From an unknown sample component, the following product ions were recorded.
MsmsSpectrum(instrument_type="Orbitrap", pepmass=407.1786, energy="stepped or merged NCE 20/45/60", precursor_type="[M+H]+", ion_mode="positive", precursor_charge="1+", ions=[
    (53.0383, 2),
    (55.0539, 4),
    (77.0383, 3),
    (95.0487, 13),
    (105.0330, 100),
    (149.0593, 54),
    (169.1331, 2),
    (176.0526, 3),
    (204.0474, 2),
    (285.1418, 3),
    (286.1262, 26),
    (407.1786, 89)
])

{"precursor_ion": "C24H27N2O2S+", "formula": "C24H26N2O2S", "smiles": "O=C(N=c1scc(-c2ccc(C3CCCCC3)cc2)n1CCO)c1ccccc1"}
